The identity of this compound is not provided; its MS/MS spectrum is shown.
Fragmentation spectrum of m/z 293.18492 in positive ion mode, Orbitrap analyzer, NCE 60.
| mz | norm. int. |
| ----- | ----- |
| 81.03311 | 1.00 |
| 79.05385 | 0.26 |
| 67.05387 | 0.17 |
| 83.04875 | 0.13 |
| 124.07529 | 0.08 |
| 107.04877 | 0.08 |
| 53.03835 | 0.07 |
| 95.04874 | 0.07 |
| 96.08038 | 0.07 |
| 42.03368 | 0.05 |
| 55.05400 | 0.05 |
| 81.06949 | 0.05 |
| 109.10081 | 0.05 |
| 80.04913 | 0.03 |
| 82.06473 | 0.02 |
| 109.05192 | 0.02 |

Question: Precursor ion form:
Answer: [M+H]+
Question: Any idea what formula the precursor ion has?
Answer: C16H25N2O3+
Question: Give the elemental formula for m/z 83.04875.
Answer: C5H7O+
Question: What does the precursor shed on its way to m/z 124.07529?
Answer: C9H15NO2
Question: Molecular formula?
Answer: C16H24N2O3
Question: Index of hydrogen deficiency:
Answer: 6
Question: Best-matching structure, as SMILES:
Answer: c1(C2CC2NC(=O)NCCC2CCCCC2O)ccco1
